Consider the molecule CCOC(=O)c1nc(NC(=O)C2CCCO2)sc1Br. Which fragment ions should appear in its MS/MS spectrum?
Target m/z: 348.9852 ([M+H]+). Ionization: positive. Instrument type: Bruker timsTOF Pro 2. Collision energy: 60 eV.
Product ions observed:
{"peak_mz": [230.8886,204.9069,176.9116,132.9407,124.9788,105.9295,97.9939,96.9863,71.0499],
 "int": [7,40,48,34,10,9,36,4,100],
 "label": ["C5BrN2O2S+","C4H2BrN2OS+","C3H2BrN2S+","","","","","","C4H7O+"]}
Ion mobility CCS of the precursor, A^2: 236.2
